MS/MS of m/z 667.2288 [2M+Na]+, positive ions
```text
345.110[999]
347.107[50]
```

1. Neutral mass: 322.1197
2. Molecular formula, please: C15H19ClN4O2
3. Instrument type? Bruker timsTOF Pro 2
4. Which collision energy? 40 eV
5. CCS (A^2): 245.7
